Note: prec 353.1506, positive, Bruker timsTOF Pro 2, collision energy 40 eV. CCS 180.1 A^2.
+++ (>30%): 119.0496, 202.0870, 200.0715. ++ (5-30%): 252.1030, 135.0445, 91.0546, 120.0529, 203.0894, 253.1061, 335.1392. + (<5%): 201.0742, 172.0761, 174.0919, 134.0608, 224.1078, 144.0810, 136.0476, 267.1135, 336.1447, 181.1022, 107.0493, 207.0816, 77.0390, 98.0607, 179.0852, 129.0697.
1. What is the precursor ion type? [M+H]+
2. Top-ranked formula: C20H20N2O4
3. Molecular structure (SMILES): O=C(O)c1cccc(CNC(=O)c2cccc(CN3CCCC3=O)c2)c1
